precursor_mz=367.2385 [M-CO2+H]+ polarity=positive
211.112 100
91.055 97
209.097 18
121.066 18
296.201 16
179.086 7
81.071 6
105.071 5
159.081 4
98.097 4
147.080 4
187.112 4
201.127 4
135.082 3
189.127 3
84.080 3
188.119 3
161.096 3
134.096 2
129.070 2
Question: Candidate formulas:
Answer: C24H30N2O4 (+1.2 ppm), C13H31F4N6O2P (+6.9 ppm), C12H27F5N8O2 (+8.1 ppm); 81 CHNOPSFCl formulas within 10 ppm
Question: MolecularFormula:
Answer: C24H30N2O4
Question: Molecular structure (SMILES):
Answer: COc1ccc(C2CCCCCN2C(=O)C(C)NC(=O)OCc2ccccc2)cc1
Question: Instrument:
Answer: Bruker timsTOF Pro 2
Question: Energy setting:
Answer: 40 eV
Question: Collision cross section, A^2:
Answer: 184.3
